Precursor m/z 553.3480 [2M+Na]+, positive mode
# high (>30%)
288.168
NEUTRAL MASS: 265.1790
FORMULA: C14H23N3O2
PRECURSOR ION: C28H46N6NaO4+
FRAGMENTS: 288.168 C14H23N3NaO2+
INSTRUMENT: Bruker timsTOF Pro 2
COLLISION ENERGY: 60 eV
CCS: 248.4
